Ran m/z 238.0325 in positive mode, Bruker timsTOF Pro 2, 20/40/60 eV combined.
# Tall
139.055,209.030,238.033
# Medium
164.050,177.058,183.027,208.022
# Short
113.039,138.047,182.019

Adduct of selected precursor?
[M+H-H2O]+
Neutral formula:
C14H9NO2S
Structure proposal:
N#Cc1ccccc1Sc1ccccc1C(=O)O
